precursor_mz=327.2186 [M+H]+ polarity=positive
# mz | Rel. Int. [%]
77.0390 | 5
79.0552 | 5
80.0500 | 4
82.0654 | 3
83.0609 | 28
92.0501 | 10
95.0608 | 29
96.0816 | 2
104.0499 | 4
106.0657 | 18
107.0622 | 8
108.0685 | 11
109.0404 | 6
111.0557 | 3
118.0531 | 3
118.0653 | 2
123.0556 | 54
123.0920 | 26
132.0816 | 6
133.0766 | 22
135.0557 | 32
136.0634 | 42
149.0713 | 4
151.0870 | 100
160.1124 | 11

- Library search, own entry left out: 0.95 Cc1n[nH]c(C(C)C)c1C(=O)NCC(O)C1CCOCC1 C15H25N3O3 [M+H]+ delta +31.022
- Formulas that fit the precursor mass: C11H28ClFN8 (+1.1 ppm), C16H27FN4O2 (-1.5 ppm), C19H26N4O (+2.0 ppm), C11H30N6O3S (+4.0 ppm), C13H31ClN4O3 (+8.8 ppm); 20 CHNOPSFCl formulas within 10 ppm
- Give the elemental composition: C19H26N4O
- Which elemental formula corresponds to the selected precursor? C19H27N4O+
- Assign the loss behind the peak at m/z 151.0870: C11H16N2
- Substance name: 3-methyl-N-(1-phenylpiperidin-4-yl)-5-(propan-2-yl)-1H-pyrazole-4-carboxamide
- Identify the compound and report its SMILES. Cc1n[nH]c(C(C)C)c1C(=O)NC1CCN(c2ccccc2)CC1
- Instrument: Bruker timsTOF Pro 2
- Which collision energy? 60 eV
- Collision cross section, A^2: 182.9
